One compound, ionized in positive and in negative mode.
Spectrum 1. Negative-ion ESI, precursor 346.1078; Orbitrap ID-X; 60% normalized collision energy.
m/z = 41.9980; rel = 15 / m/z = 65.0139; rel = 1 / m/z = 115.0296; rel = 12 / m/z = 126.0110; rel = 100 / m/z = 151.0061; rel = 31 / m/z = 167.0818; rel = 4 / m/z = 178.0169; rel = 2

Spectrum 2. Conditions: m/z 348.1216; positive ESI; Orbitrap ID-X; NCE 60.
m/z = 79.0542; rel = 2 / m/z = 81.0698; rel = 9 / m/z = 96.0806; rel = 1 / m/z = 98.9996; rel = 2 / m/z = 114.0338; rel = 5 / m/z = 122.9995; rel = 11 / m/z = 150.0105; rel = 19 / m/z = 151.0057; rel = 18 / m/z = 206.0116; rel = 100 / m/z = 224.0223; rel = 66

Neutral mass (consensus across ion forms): 347.1151 from 346.1078 as [M-H]-; 347.1143 from 348.1216 as [M+H]+
Molecular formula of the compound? C16H18ClN5O2
Key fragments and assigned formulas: from the [M-H]- precursor, 41.9980 CNO-
Structure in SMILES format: NC(=O)C1(NC(=O)c2cnn(-c3ccc(Cl)cc3)n2)CCCCC1
